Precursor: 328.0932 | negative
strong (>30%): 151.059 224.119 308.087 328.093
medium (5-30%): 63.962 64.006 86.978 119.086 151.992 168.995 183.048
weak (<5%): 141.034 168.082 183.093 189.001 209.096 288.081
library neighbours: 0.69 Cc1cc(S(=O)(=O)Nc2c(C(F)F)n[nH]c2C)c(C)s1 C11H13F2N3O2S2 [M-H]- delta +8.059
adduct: [M-H]-
neutral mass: 329.1010
formula: C14H17F2N3O2S
fragments: 308.087 C14H15FN3O2S-, 288.081 C14H14N3O2S-, 183.048 C9H11O2S-, 168.995 C5H3N3O2S-, 119.086 C9H11-, 63.962 O2S-
smiles: Cc1cc(C)c(S(=O)(=O)Nc2c(C(F)F)n[nH]c2C)c(C)c1
instrument: Orbitrap ID-X, MSn scans merged into one pseudo-MS2
collision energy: stepped or merged NCE 20/30/40/60
